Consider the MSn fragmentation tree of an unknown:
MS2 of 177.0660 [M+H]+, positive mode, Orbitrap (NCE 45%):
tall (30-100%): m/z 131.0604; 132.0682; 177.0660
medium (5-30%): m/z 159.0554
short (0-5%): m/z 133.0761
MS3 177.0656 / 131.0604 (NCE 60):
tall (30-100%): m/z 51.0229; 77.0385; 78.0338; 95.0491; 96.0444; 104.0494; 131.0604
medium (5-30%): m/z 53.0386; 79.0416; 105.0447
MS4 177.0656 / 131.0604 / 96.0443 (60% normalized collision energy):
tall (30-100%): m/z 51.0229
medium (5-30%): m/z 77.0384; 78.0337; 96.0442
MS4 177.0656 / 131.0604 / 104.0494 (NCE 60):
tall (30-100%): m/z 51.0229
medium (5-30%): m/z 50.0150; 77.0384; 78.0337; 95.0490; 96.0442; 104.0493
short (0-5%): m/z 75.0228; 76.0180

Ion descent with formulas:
C9H9N2O2+, minus CH2O2 gives C8H7N2+, minus CHN gives C7H6N+
Identify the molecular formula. C9H8N2O2. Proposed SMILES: [nH]1cc(CC(=O)O)c2ccncc12.
